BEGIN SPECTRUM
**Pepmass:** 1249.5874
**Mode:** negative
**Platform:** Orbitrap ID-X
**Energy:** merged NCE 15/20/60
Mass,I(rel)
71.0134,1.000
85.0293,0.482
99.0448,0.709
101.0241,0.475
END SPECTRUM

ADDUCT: [M+HCOO]-
NEUTRAL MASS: 1204.5877
PRECURSOR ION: C59H93O28-
FRAGMENTS: 101.0241 C4H5O3-; 99.0448 C5H7O2-; 85.0293 C4H5O2-; 71.0134 C3H3O2-
FORMULA: C58H92O26
RDBE: 13
CLASS: Terpene glycosides
SMILES: CC=C(C)C(=O)OC1CC(C)(C)CC2C3=CCC4C5(C)CCC(OC6OC(C(=O)O)C(O)C(O)C6OC6OC(CO)C(O)C(OC7OCC(O)C(O)C7OC7OC(CO)C(O)C(O)C7O)C6O)C(C)(C)C5CCC4(C)C3(C)C(O)C(O)C12CO
